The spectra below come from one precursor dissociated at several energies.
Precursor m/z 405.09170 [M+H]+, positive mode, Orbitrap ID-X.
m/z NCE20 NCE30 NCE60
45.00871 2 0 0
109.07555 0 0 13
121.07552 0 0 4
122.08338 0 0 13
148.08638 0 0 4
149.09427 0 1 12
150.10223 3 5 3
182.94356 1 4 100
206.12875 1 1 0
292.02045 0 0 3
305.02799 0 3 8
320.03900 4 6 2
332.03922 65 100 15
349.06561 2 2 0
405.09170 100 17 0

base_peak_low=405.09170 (C18H22BrN4O2+); base_peak_high=182.94356 (C7H4BrO+)
Question: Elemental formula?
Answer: C18H21BrN4O2
Question: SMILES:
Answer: CCC(=O)NCc1nc2c(n1C)CN(C(=O)c1cccc(Br)c1)CC2
Question: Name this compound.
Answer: N-{[5-(3-BROMOBENZOYL)-3-METHYL-3H,4H,5H,6H,7H-IMIDAZO[4,5-C]PYRIDIN-2-YL]METHYL}PROPANAMIDE
